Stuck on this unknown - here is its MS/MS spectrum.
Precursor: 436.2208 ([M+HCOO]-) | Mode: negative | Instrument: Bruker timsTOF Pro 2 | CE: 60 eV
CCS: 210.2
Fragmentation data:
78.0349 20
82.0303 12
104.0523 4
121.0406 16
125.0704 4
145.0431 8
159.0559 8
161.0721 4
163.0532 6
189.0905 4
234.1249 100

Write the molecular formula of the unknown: C19H29N5O4
Output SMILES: CN1CCOC(CNC(=O)c2cncc(C(=O)NCC3CN(C)CCO3)c2)C1
What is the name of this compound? N3,N5-bis[(4-methylmorpholin-2-yl)methyl]pyridine-3,5-dicarboxamide
